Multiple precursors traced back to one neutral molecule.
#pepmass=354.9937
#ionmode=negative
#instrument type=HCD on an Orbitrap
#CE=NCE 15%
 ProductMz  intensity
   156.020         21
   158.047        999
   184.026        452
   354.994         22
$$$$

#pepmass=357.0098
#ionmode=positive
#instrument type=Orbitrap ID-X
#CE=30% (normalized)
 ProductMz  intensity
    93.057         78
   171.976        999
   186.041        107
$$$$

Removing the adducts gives 356.0010 from 354.9937 as [M-H]-, 356.0025 from 357.0098 as [M+H]+.
- What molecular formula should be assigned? C14H9BrN6O
- Top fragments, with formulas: from the [M+H]+ precursor, 186.041 C8H4N5O+, 171.976 C6H7BrN+, 93.057 C6H7N+
- Structure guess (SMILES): N#Cc1ccc(NC(=O)Nc2ccccc2Br)c2n[nH]nc12
